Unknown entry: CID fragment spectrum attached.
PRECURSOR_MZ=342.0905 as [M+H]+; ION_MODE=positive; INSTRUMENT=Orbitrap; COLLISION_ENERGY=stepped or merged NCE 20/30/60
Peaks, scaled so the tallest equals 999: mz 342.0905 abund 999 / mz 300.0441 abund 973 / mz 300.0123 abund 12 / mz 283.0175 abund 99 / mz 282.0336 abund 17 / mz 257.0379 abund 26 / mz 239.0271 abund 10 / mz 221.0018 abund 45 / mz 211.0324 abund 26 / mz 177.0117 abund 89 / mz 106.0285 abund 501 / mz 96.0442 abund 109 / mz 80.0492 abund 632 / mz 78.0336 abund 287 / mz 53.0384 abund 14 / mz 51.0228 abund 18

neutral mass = 341.0834
precursor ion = C17H16N3O3S+
fragments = 300.0441 C14H10N3O3S+; 283.0175 C14H7N2O3S+; 221.0018 C9H5N2O3S+; 177.0117 C8H5N2OS+; 106.0285 C6H4NO+; 80.0492 C5H6N+; 78.0336 C5H4N+
neutral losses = C3H6 (propene) to 300.0441
formula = C17H15N3O3S
rdbe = 12
groups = ester; amide; benzene ring; pyridine; thiazole
smiles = CC(C)OC(=O)c1ccc2nc(NC(=O)c3cccnc3)sc2c1
